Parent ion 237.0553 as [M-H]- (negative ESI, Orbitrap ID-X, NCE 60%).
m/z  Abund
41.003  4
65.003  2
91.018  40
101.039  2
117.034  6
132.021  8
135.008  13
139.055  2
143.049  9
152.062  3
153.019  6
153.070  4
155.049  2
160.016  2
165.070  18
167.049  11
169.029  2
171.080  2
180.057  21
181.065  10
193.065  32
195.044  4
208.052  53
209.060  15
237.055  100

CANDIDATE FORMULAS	C15H10O3 (-1.8 ppm), C10H11ClN4O (+1.8 ppm), C10H10F4O2 (+3.7 ppm), C8H10N6OS (-4.6 ppm); 12 CHNOPSFCl formulas within 5 ppm
FORMULA	C15H10O3
FRAGMENTS	209.060 C14H9O2-, 193.065 C14H9O-, 132.021 C8H4O2-, 117.034 C8H5O-
SMILES	c1(O)ccc2c(=O)cc(-c3ccccc3)oc2c1
NAME	7-Hydroxyflavone
